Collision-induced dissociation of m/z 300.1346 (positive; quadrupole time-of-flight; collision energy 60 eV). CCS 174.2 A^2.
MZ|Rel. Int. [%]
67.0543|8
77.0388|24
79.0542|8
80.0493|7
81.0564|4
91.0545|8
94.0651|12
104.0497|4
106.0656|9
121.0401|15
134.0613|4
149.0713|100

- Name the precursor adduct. [M+H]+
- Exact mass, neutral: 299.1270
- Key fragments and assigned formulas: 149.0713 C8H9N2O+; 134.0613 C8H8NO+; 121.0401 C6H5N2O+; 106.0656 C7H8N+; 94.0651 C6H8N+; 91.0545 C7H7+; 79.0542 C6H7+; 77.0388 C6H5+
- What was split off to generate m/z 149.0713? C8H9NO2
- Are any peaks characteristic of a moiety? 77.0388 = phenyl
- Formula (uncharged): C16H17N3O3
- DBE: 10
- Enter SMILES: n1[nH]c2c(c1C(=O)Nc1ccc(C(=O)O)cc1C)CCCC2
